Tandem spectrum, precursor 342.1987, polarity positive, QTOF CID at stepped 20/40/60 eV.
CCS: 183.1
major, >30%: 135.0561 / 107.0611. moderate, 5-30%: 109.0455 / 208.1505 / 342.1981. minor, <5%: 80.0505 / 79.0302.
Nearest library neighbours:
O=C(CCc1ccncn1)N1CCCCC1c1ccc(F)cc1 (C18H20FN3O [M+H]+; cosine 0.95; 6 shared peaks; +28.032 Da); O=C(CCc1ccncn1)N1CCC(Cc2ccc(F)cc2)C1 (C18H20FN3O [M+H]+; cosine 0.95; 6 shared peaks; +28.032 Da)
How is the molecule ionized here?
[M+H]+
Neutral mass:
341.1903
Formula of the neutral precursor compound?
C20H24FN3O
Fragment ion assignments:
208.1505 C13H19FN+; 135.0561 C7H7N2O+; 109.0455 C7H6F+
Which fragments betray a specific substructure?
109.0455 = fluorobenzyl
Inferred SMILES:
O=C(CCc1ccncn1)N(Cc1ccccc1F)C1CCCCC1
Which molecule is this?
N-cyclohexyl-N-[(2-fluorophenyl)methyl]-3-(pyrimidin-4-yl)propanamide
